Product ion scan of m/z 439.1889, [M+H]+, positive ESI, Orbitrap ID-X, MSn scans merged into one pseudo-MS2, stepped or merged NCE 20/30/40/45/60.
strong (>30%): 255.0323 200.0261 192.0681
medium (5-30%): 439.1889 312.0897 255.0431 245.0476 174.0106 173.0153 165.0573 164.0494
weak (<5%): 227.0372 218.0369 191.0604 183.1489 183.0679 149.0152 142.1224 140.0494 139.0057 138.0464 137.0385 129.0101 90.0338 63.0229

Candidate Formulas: C24H27ClN4O2 (-1.4 ppm), C12H29F3N8O2S2 (+2.1 ppm), C12H32FN6O6PS (-2.2 ppm); 97 CHNOPSFCl formulas within 5 ppm
Formula: C24H27ClN4O2
Groups: amide; tertiary amine; benzene ring; imidazole; aryl chloride
Smiles: O=C(c1ccc2ncn(-c3ccc(Cl)cc3)c2c1)N1CCCN(CC2CCCO2)CC1
